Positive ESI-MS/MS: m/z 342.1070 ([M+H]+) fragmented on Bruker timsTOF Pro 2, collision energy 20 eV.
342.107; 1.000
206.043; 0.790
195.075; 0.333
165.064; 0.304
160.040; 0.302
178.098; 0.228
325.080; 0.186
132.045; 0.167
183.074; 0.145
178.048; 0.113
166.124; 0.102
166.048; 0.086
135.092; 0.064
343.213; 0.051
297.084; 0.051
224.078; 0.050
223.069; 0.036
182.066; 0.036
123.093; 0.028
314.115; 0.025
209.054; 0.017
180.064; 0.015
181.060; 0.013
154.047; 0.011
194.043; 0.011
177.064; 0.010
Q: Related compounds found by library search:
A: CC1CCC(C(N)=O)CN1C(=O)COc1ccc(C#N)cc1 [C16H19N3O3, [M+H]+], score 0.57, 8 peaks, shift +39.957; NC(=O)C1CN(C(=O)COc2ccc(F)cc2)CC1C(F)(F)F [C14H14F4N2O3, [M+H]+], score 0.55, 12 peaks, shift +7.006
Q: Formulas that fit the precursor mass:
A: C17H18ClF2NO2 (+0.9 ppm), C15H14F3N3O3 (+2.9 ppm), C8H11F4N9O2 (+7.4 ppm), C10H12F5N7O (-7.7 ppm); 80 CHNOPSFCl formulas within 10 ppm
Q: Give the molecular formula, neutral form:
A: C15H14F3N3O3
Q: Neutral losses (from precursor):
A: H3N (ammonia) to 325.080
Q: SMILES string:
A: N#Cc1ccccc1OCC(=O)N1CC(C(N)=O)C(C(F)(F)F)C1
